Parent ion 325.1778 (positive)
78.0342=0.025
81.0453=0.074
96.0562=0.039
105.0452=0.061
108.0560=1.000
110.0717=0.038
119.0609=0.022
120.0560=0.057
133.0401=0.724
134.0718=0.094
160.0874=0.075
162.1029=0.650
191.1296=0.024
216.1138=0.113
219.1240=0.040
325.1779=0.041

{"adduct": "[M+H]+", "formula": "C17H20N6O", "smiles": "C(#N)c1cc(C(=O)N(C)CC2CCCN2c2cccnn2)n(C)c1", "instrument": "Bruker timsTOF Pro 2", "collision_energy": "40 eV", "ccs": "182.1"}
